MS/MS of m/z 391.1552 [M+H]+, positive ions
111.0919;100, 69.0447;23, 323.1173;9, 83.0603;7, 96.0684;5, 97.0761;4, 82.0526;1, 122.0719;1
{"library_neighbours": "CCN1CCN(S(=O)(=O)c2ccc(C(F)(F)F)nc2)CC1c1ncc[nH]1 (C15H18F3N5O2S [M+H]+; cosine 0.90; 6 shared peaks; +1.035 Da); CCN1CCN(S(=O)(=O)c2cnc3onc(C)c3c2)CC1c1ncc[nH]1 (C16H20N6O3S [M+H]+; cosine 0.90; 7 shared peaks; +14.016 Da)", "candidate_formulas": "C17H22N6O3S (+1.3 ppm), C11H25Cl2FN8O2 (+4.5 ppm), C13H28ClFN4O4S (-6.3 ppm), C16H27Cl2F3N2O (+6.8 ppm), C18H27FO6S (-8.5 ppm); 133 CHNOPSFCl formulas within 10 ppm", "formula": "C17H22N6O3S", "smiles": "CCc1noc2ncc(S(=O)(=O)N3CCN(CC)C(c4ncc[nH]4)C3)cc12", "name": "1-ethyl-4-({3-ethyl-[1,2]oxazolo[5,4-b]pyridin-5-yl}sulfonyl)-2-(1H-imidazol-2-yl)piperazine", "instrument": "Bruker timsTOF Pro 2", "collision_energy": "40 eV", "ccs": "194.2"}
